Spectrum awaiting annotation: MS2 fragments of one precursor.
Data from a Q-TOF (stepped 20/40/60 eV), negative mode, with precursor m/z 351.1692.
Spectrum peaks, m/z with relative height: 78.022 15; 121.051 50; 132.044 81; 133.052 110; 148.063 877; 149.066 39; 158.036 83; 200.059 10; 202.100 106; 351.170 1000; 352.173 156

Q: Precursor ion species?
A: [M-H]-
Q: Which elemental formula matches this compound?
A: C17H20N8O
Q: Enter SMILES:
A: Cc1nnc2ccc(NC3CC(=O)N(C4CC4)C3c3ccnn3C)nn12
